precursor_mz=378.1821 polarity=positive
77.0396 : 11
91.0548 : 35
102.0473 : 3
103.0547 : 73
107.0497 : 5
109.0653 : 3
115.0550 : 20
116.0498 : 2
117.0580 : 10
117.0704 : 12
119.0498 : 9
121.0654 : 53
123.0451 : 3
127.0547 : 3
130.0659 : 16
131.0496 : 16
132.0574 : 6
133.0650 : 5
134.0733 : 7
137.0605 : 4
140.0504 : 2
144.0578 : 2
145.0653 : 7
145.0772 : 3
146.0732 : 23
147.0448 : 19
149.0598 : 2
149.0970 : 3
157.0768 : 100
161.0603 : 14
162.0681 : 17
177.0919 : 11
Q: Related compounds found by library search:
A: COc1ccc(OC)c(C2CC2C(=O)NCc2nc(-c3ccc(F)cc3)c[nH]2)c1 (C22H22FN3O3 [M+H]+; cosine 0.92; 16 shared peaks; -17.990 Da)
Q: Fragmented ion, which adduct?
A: [M+H]+
Q: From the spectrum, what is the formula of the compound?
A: C22H23N3O3
Q: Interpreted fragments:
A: 162.0681 C8H8N3O+, 157.0768 C10H9N2+, 147.0448 C9H7O2+, 146.0732 C8H8N3+, 121.0654 C8H9O+, 115.0550 C9H7+, 103.0547 C8H7+, 91.0548 C7H7+
Q: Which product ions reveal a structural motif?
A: 91.0548 = benzyl/tropylium; 77.0396 = phenyl
Q: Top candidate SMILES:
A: COc1ccc(OC)c(C2CC2C(=O)NCc2ncc(-c3ccccc3)[nH]2)c1
Q: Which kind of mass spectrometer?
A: Bruker timsTOF Pro 2
Q: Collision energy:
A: 60 eV
Q: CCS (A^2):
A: 200.5
